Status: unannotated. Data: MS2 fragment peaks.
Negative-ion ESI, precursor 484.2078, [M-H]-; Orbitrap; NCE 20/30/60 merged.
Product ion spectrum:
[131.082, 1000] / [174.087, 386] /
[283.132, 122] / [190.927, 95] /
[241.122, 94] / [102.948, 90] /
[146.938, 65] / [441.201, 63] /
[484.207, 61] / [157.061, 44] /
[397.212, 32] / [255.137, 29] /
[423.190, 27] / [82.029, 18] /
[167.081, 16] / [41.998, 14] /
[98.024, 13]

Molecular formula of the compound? C25H31N3O7. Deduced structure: c1(=O)oc2c(C)c3occ(C(C)(C)C)c3cc2c(C)c1CC(=O)NC(CCCNC(N)=O)C(=O)O. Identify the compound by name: EiM07-29236.
